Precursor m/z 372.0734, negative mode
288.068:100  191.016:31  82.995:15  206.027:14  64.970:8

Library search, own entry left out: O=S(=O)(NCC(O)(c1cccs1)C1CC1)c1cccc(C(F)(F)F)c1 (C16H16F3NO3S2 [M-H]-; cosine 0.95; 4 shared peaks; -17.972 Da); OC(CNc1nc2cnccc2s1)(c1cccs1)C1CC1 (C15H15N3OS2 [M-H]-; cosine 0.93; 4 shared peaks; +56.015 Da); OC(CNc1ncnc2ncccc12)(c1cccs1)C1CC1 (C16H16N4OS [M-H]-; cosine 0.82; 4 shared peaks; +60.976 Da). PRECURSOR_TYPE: [M-H]-. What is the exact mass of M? 373.0806. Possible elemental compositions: C19H19NO3S2 (+0.1 ppm), C13H19Cl2F6N (+2.2 ppm), C13H25Cl2N3OS2 (-2.5 ppm), C10H16F5NO8 (+2.9 ppm), C10H19F4NO7S (-3.1 ppm); 65 CHNOPSFCl formulas within 5 ppm. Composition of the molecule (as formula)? C19H19NO3S2. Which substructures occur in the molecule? alcohol, sulfonamide, benzene ring, thiophene. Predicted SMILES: c1ccc(S(=O)(=O)NCC(O)(c2cccs2)C2CC2)c2ccccc12. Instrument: Orbitrap ID-X. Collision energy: 30% (normalized).
